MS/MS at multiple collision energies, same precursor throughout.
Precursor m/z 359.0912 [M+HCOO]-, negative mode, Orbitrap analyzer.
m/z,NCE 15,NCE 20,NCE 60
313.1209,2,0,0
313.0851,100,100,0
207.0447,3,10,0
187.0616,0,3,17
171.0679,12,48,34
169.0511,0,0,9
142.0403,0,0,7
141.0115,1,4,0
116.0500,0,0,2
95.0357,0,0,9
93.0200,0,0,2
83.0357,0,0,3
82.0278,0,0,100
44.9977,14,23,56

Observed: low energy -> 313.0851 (C16H14ClN4O-) base peak; high energy -> 82.0278 (C2H2N4-) base peak.
Which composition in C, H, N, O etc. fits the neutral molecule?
C16H15ClN4O
What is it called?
N-{2-[(3-chlorobenzyl)oxy]benzyl}-1H-1,2,4-triazol-3-amine
SMILES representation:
Clc1cccc(COc2ccccc2CNc2ncn[nH]2)c1
